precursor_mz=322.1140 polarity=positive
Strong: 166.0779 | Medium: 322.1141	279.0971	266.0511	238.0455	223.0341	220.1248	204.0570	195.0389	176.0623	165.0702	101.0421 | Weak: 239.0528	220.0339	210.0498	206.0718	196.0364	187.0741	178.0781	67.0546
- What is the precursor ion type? [M+H]+
- Candidate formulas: C15H22Cl2FNO (+1.5 ppm), C9H11F4N9 (-2.0 ppm), C14H16FN5OS (+2.4 ppm), C10H22ClF2N3O2S (-6.9 ppm), C16H17ClFN3O (+7.2 ppm); 49 CHNOPSFCl formulas within 10 ppm
- Molecular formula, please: C14H16FN5OS
- Loss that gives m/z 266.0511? C4H8
- Proper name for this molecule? N-[2-fluoro-5-(5-methyl-1H-1,2,3,4-tetrazol-1-yl)phenyl]-2-[(2-methylprop-2-en-1-yl)sulfanyl]acetamide
- Candidate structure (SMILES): C=C(C)CSCC(=O)Nc1cc(-n2nnnc2C)ccc1F
- Instrument: Bruker timsTOF Pro 2
- Which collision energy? 20 eV
- CCS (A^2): 180.3
